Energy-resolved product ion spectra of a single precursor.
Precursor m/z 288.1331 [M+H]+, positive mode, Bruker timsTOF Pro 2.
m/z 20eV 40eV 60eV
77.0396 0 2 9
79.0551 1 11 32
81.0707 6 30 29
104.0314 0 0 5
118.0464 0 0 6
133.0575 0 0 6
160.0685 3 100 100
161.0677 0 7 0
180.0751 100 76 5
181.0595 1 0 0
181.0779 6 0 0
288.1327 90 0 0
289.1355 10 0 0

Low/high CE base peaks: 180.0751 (C6H9F3N3+) / 160.0685 (C6H8F2N3+).
FRAGMENTS	180.0751 C6H9F3N3+, 160.0685 C6H8F2N3+, 81.0707 C6H9+
FORMULA	C13H16F3N3O
SMILES	Cc1c(C(F)(F)F)nn(C)c1NC(=O)C1CC=CCC1
